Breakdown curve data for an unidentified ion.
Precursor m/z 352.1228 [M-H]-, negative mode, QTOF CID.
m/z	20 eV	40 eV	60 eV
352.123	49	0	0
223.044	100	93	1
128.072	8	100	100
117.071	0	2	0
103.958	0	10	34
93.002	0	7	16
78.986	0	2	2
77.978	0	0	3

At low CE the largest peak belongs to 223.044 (C11H11O3S-); by high CE, 128.072 (C6H10NO2-) is largest.
- Determine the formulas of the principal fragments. 223.044 C11H11O3S-, 128.072 C6H10NO2-, 103.958 C2O3S-, 93.002 C2H5O2S-
- From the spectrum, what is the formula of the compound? C17H23NO5S
- Annotation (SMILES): O=S(=O)(CCCc1ccccc1)CC(=O)N1CCC(C)(C(=O)O)C1
